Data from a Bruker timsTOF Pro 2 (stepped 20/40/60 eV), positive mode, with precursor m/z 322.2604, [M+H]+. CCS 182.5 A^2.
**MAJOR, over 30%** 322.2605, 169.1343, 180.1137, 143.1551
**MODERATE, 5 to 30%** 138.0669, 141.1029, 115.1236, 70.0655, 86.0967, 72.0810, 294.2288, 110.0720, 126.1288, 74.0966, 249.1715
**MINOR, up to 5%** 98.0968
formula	C17H31N5O
smiles	N(C(=O)N1CCC(N(CC)CC)C1)c1c(C)nn(C(C)C)c1C
